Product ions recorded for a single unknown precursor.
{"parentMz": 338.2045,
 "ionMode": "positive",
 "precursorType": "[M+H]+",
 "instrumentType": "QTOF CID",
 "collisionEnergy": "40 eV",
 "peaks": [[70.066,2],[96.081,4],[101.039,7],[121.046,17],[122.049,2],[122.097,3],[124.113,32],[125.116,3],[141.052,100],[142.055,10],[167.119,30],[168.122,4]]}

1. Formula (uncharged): C18H25F2N3O
2. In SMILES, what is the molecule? CC(c1cc(F)ccc1F)N(C)C(=O)NC1CCN(C2CC2)CC1
3. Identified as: 3-(1-cyclopropylpiperidin-4-yl)-1-[1-(2,5-difluorophenyl)ethyl]-1-methylurea
